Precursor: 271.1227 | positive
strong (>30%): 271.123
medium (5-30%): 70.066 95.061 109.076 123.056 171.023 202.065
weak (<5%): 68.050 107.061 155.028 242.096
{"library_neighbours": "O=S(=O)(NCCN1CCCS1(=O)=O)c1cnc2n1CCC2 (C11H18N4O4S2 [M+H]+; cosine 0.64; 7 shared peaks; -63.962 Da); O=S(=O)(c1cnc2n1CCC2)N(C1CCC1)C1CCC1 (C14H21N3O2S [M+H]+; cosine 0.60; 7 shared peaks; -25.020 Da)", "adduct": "[M+H]+", "neutral_mass": "270.1150", "candidate_formulas": "C11H18N4O2S (+1.4 ppm), C6H19ClN8S (+4.6 ppm), C8H17ClF2N6 (-6.3 ppm), C13H19ClN2O2 (+7.1 ppm); 22 CHNOPSFCl formulas within 10 ppm", "formula": "C11H18N4O2S", "fragments": "242.096 C10H16N3O2S+; 202.065 C7H12N3O2S+; 171.023 C6H7N2O2S+; 155.028 C6H7N2OS+; 109.076 C6H9N2+; 107.061 C6H7N2+; 95.061 C5H7N2+; 70.066 C4H8N+", "smiles": "C1NCCC1N(C)S(=O)(=O)c1cnc2n1CCC2", "name": "N-methyl-N-(pyrrolidin-3-yl)-5H,6H,7H-pyrrolo[1,2-a]imidazole-3-sulfonamide", "instrument": "Bruker timsTOF Pro 2", "collision_energy": "20/40/60 eV combined", "ccs": "160.5"}
